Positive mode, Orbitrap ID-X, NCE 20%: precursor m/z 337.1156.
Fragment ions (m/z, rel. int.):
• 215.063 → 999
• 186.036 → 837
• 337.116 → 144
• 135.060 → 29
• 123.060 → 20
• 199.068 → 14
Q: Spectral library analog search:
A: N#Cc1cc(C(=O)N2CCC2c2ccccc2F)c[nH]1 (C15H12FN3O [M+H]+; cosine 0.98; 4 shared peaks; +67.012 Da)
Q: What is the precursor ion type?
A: [M+H]+
Q: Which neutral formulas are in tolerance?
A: C17H15F3N2O2 (-0.7 ppm), C15H20N4OS2 (+1.4 ppm), C9H17ClF4N6O (-1.6 ppm), C20H17FN2S (-3.9 ppm); 43 CHNOPSFCl formulas within 5 ppm
Q: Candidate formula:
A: C17H15F3N2O2
Q: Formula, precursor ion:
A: C17H16F3N2O2+
Q: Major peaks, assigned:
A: 215.063 C9H9F2N2O2+; 186.036 C8H6F2NO2+
Q: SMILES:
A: O=C(c1ccc(OCC(F)F)nc1)N1CCC1c1cccc(F)c1
Q: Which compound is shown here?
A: 2-(2,2-difluoroethoxy)-5-[2-(3-fluorophenyl)azetidine-1-carbonyl]pyridine
